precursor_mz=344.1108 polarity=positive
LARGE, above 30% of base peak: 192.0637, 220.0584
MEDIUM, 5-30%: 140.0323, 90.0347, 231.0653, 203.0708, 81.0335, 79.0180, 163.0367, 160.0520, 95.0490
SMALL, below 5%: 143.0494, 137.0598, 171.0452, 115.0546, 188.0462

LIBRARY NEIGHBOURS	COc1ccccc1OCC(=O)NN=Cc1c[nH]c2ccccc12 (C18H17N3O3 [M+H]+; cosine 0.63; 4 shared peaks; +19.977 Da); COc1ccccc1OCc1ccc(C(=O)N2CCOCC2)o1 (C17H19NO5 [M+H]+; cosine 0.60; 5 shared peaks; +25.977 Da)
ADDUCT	[M+H]+
NEUTRAL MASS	343.1031
FORMULA	C16H16F3NO4
SMILES	COc1ccccc1OCc1ccc(C(=O)N(C)CC(F)(F)F)o1
INSTRUMENT	Bruker timsTOF Pro 2
COLLISION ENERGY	40 eV
CCS	177.8
